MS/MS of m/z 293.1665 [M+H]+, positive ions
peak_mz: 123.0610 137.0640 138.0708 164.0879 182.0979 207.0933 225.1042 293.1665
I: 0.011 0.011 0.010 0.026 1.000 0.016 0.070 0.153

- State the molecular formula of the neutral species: C16H21FN2O2
- Propose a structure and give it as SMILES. O=C(NC1CCCC1)N1CCOC(c2ccc(F)cc2)C1
- Which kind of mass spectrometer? Bruker timsTOF Pro 2
- Which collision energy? 20 eV
- Collision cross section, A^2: 172.9
